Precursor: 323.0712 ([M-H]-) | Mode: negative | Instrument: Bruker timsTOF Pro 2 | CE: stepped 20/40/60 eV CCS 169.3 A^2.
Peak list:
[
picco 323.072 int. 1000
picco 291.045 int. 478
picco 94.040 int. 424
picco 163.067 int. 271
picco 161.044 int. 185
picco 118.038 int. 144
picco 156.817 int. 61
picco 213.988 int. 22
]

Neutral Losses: CH4O (methanol) to 291.045
Formula: C14H14ClFN4O2
Smiles: COC1CC(c2ncn[nH]2)N(C(=O)c2ccc(F)cc2Cl)C1
